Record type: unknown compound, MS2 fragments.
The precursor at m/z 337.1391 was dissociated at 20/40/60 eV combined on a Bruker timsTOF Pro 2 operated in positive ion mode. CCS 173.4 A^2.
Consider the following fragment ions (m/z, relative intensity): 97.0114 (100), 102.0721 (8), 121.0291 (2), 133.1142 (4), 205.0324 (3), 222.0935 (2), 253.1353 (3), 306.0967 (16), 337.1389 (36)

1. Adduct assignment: [M+H]+
2. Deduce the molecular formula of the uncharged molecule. C17H21FN2O2S
3. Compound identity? N-{[(2S,4S)-4-fluoro-1-[(thiophen-2-yl)methyl]pyrrolidin-2-yl]methyl}-2-(furan-3-yl)-N-methylacetamide
4. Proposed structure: C(=O)(Cc1ccoc1)N(C)CC1CC(F)CN1Cc1cccs1
